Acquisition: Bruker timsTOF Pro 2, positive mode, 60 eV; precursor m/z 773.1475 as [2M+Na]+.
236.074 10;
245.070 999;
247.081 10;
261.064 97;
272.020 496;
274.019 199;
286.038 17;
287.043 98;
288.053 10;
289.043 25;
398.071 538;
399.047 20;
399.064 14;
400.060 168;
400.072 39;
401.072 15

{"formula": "C18H15ClFN3O3", "smiles": "Clc1ccc(-c2nonc2NC(=O)C(CC)Oc2ccccc2F)cc1"}
